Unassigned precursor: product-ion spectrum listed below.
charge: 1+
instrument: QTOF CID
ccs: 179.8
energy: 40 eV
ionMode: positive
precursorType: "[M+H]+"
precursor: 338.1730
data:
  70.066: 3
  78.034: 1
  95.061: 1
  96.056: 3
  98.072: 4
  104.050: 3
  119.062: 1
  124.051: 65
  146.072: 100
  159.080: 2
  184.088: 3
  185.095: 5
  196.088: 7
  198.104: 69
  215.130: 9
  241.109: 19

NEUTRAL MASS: 337.1651
PRECURSOR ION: C17H20N7O+
FRAGMENTS: 241.109 C13H13N4O+, 215.130 C12H15N4+, 198.104 C12H12N3+, 196.088 C12H10N3+, 146.072 C8H8N3+, 124.051 C5H6N3O+, 98.072 C4H8N3+, 70.066 C4H8N+
DIAGNOSTIC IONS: 70.066 = pyrrolinium (proline/pyrrolidine immonium)
FORMULA: C17H19N7O
RDBE: 12
GROUPS: urea; benzene ring; pyrrolidine; pyrazole
SMILES: Cn1ccc(NC(=O)N2CCCC2c2nc(-c3ccccc3)n[nH]2)n1
